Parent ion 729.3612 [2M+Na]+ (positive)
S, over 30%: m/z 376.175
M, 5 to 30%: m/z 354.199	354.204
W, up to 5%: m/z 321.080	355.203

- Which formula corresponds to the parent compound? C19H23N5O2
- Instrument: Bruker timsTOF Pro 2
- CE: 40 eV
- Collision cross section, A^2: 276.9
